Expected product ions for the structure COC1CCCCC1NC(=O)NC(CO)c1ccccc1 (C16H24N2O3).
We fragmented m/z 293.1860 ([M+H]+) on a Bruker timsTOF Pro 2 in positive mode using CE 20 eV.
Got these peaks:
81.0699=10 [C6H9+]
98.0968=36 [C6H12N+]
103.0544=2 [C8H7+]
113.0962=8 [C7H13O+]
121.0651=19 [C8H9O+]
130.1229=100 [C7H16NO+]
138.0915=23 [C8H12NO+]
261.1611=3 [C15H21N2O2+]
293.1867=8 [C16H25N2O3+]
